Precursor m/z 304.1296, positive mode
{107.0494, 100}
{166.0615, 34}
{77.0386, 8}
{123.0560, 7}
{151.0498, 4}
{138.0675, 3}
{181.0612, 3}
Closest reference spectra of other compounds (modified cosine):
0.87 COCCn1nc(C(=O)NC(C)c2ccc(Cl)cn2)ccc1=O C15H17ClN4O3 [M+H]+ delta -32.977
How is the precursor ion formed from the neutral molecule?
[M+H]+
Monoisotopic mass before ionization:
303.1219
Possible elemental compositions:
C8H23ClN5O3P (-1.3 ppm), C15H17N3O4 (+1.4 ppm), C7H22ClN7O2S (-6.9 ppm), C15H17F4NO (-7.6 ppm); 37 CHNOPSFCl formulas within 10 ppm
Provide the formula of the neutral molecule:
C15H17N3O4
Identify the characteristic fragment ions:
107.0494 = hydroxybenzyl; 77.0386 = phenyl
Molecular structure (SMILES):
COCCn1nc(C(=O)NCc2ccc(O)cc2)ccc1=O
Molecule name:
N-[(4-hydroxyphenyl)methyl]-1-(2-methoxyethyl)-6-oxo-1,6-dihydropyridazine-3-carboxamide
Instrument:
Bruker timsTOF Pro 2
Energy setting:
40 eV
CCS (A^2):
177.8
